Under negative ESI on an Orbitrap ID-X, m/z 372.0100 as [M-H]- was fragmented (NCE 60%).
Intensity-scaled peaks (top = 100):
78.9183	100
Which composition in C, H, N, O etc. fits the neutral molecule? C15H12BrN5O2
Label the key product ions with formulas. 78.9183 Br-
Interpret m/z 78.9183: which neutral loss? C15H11N5O2
Q: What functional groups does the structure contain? amide; methoxy; benzene ring; aryl bromide
Please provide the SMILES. c1cc(Br)c(C(=O)Nc2cccc(-c3nn[nH]n3)c2)cc1OC
